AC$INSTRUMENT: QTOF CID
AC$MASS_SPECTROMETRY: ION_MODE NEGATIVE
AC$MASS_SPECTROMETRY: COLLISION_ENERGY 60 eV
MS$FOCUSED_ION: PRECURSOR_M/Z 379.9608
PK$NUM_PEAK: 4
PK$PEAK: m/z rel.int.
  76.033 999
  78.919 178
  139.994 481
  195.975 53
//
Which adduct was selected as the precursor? [M-H]-. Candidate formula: C15H12BrNO4S. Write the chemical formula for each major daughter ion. 139.994 C6H4O2S-, 78.919 Br-, 76.033 C6H4-. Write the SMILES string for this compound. O=C(O)c1ccc(S(=O)(=O)N2CCc3cc(Br)ccc32)cc1.
